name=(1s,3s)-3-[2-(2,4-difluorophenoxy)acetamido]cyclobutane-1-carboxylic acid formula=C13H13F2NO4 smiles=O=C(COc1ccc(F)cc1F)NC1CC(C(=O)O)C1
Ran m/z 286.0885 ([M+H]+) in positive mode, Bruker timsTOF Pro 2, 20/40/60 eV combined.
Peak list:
strong (>30%): 84.044 98.060 139.064 268.080
medium (5-30%): 95.029 110.059 113.020 143.031
Ion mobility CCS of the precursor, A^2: 161.4
